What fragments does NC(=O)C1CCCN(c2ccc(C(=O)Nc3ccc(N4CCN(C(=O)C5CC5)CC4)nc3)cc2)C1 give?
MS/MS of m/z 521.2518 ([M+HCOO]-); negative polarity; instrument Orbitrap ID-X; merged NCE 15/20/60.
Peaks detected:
# tall [30-100%]
475.247 [C26H31N6O3-]
# medium [5-30%]
41.998 [CNO-]; 160.051 [C8H6N3O-]; 376.178 [C21H22N5O2-]; 432.240 [C25H30N5O2-]
# short [0-5%]
44.998; 98.061 [C5H8NO-]; 110.061 [C6H8NO-]; 112.076 [C6H10NO-]; 245.140 [C13H17N4O-]; 319.156 [C19H19N4O-]; 321.171 [C19H21N4O-]; 362.162 [C20H20N5O2-]; 364.178 [C20H22N5O2-]
